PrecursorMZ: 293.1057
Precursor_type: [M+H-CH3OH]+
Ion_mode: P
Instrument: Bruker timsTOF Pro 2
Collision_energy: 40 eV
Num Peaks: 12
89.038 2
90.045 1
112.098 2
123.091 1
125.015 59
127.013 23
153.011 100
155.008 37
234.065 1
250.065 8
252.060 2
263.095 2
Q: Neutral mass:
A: 324.1241
Q: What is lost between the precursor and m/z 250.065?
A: C2H5N
Q: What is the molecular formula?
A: C16H21ClN2O3
Q: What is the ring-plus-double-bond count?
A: 7
Q: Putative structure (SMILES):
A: CNC(=O)C1(COC)CCCN1C(=O)c1cc(C)cc(Cl)c1
